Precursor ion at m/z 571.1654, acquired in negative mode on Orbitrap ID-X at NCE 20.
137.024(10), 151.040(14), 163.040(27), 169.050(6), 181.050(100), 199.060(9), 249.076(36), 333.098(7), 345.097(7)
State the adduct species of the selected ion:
[M+HCOO]-
Neutral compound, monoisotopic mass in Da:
526.1686
Formula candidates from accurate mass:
C13H23F5N10O7 (+0.1 ppm), C13H29ClF6N8O3S (-0.8 ppm), C24H30O13 (-2.7 ppm); 262 CHNOPSFCl formulas within 5 ppm
From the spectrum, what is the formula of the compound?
C24H30O13
What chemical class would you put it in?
Tannins / Hydrolyzable tannins
Identify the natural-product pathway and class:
Terpenoids; Monoterpenoids; Iridoids monoterpenoids
Name:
6-O-Veratroylcatalpol
Connectivity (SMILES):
COc1ccc(C(=O)OC2C3C=COC(OC4OC(CO)C(O)C(O)C4O)C3C3(CO)OC23)cc1OC
Family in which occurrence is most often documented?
Plantaginaceae
